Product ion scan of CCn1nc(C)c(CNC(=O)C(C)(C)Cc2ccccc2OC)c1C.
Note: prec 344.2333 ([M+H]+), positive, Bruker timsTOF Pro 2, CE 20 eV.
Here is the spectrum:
125.108 25 C7H13N2+
137.108 78 C8H13N2+
163.113 5 C11H15O+
344.235 100 C20H30N3O2+
